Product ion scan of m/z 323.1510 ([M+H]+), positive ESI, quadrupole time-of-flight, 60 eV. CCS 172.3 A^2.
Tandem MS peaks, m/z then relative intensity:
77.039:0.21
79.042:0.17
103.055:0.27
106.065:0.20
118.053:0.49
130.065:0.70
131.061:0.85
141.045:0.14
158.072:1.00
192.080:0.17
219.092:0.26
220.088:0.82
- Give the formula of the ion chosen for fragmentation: C18H19N4O2+
- Which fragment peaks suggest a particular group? 77.039 = phenyl
- Which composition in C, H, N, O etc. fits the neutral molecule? C18H18N4O2
- Rings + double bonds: 12
- Structure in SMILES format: COC(=O)c1cc(NCc2c[nH]nc2-c2cccnc2)ccc1C
- Compound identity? methyl 2-methyl-5-({[3-(pyridin-3-yl)-1H-pyrazol-4-yl]methyl}amino)benzoate
